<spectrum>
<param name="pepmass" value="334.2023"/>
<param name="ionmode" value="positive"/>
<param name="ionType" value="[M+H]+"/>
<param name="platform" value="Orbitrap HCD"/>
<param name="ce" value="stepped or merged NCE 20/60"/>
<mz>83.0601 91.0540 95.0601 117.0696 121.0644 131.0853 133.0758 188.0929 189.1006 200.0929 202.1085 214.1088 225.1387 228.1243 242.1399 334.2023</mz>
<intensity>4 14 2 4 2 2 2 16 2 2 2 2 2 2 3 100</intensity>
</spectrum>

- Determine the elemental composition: C20H23N5
- What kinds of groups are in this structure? benzene ring, piperidine, pyrazole, pyrimidine
- Exam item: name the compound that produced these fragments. 4-(4-benzylpiperidin-1-yl)-6-(4-methyl-1H-pyrazol-1-yl)pyrimidine
- Please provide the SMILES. Cc1cnn(-c2cc(N3CCC(Cc4ccccc4)CC3)ncn2)c1
